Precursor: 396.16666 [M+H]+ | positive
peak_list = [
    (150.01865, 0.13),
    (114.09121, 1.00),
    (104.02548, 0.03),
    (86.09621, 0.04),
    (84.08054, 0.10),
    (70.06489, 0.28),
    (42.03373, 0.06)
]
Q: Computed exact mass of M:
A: 395.1594
Q: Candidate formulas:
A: C20H21N5O4 (+0.1 ppm), C13H26F4N3O4P (-0.8 ppm), C20H27ClFN3S (-1.1 ppm), C14H22N9O3P (+2.7 ppm), C19H25NO8 (+3.5 ppm); 50 CHNOPSFCl formulas within 5 ppm
Q: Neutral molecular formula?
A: C20H21N5O4
Q: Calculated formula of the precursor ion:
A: C20H22N5O4+
Q: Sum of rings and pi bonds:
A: 13
Q: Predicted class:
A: Benzimidazoles
Q: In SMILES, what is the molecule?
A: O=C(Nc1nc2ccccc2n1CCN1CCOCC1)c1cccc([N+](=O)[O-])c1
Q: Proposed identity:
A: IRAK-1-4 Inhibitor I
Q: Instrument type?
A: Orbitrap ID-X
Q: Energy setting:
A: NCE 60%
